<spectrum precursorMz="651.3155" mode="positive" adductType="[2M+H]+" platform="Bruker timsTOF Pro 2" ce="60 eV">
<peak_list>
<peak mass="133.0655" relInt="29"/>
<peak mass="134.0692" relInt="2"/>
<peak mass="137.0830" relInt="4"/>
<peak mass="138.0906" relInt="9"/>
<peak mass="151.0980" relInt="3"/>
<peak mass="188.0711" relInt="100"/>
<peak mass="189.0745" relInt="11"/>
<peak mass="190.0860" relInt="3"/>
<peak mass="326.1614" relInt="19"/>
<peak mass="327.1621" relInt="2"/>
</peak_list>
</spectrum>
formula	C17H19N5O2
precursor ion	C34H39N10O4+
fragments	326.1614 C17H20N5O2+; 188.0711 C11H10NO2+; 137.0830 C6H9N4+
smiles	COc1ccc(-c2cnc(CN3CCn4c(C)nnc4C3)o2)cc1
